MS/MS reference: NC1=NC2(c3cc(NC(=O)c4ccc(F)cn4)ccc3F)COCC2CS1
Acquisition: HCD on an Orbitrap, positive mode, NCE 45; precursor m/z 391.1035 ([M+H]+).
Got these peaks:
142.0296 100
114.0346 56
269.0888 50 C16H11F2N2+
124.0190 9 C6H3FNO+
77.0164 9 CH5N2S+
297.0839 8 C17H11F2N2O+
287.0997 8 C16H13F2N2O+
172.0555 8 C11H7FN+
148.0554 7 C9H7FN+
73.0103 6 C3H5S+
98.0397 5 C5H5FN+
174.0710 3
162.0712 2 C10H9FN+
301.0613 2 C16H11F2N2S+
247.0676 2 C13H9F2N2O+
